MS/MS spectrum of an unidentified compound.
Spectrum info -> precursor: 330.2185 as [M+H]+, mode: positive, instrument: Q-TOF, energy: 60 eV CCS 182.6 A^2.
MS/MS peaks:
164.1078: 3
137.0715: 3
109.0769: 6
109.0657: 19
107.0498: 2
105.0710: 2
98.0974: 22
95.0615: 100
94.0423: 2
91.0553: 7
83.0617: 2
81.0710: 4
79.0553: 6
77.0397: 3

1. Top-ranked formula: C19H27N3O2
2. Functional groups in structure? amide, furan, pyrazole
3. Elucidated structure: c1cc(CC)oc1C1CCCCCN1C(=O)CCc1cnn(C)c1
4. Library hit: 1-[2-(5-ethylfuran-2-yl)azepan-1-yl]-3-(1-methyl-1H-pyrazol-4-yl)propan-1-one
